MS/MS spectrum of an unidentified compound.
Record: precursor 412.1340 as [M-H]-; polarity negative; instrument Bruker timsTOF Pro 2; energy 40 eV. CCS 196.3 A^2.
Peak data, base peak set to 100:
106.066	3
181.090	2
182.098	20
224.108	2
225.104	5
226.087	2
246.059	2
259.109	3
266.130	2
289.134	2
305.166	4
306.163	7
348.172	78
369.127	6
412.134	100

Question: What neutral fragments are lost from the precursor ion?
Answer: CHNO (isocyanic acid) to 369.127
Question: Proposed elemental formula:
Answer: C21H23N3O4S
Question: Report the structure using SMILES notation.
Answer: C1(=O)CC2CCC(CN1)N2C(=O)c1ccc(S(=O)(=O)Nc2ccc(C)cc2)cc1
